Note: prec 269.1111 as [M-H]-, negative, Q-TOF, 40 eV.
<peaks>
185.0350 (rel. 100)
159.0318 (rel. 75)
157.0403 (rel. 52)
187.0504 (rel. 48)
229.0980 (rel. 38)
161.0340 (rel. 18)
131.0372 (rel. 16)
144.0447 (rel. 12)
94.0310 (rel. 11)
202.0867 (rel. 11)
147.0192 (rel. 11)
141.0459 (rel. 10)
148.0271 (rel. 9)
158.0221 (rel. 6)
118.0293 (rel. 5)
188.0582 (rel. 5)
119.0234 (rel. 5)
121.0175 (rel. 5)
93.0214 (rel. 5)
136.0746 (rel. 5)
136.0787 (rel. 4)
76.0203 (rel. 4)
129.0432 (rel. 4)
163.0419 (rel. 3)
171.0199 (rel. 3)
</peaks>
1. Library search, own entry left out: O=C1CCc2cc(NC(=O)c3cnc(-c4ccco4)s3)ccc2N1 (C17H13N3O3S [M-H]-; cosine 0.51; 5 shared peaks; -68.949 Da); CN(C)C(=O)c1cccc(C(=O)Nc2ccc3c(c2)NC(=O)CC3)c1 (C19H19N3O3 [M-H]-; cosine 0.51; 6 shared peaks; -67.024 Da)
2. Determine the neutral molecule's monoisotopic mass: 270.1180
3. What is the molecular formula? C13H16F2N2O2
4. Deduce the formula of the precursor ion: C13H15F2N2O2-
5. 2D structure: CC(C)Oc1ccc(C(=O)NC2CC(F)(F)C2)cn1
6. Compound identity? N-(3,3-difluorocyclobutyl)-6-(propan-2-yloxy)pyridine-3-carboxamide
